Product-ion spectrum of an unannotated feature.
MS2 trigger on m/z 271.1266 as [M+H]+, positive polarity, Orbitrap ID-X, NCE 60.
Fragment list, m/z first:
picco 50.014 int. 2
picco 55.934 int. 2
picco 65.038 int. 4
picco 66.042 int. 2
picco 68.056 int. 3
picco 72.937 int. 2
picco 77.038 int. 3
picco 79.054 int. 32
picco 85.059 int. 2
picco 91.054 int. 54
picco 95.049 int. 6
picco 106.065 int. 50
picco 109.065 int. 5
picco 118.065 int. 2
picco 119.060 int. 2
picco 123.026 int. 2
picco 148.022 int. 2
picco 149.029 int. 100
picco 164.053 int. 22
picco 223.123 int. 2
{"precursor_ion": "C16H19N2S+", "formula": "C16H18N2S", "rdbe": "9", "groups": "aniline nitrogen, thioether, benzene ring", "smiles": "CSC(=Nc1ccc(C)cc1)Nc1ccc(C)cc1"}
